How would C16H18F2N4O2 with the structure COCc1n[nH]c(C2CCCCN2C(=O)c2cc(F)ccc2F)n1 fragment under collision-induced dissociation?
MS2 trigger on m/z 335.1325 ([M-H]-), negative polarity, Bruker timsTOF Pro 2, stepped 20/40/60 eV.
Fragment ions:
93.014 11 / 113.020 8 / 135.036 3 / 178.098 3 / 188.026 2 /
204.083 5 / 214.042 4 / 216.094 5 / 221.104 9 / 259.088 10 /
260.079 2 / 287.131 20 / 297.115 4 / 313.110 4 / 315.127 100 /
335.132 16
CCS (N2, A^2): 176.7
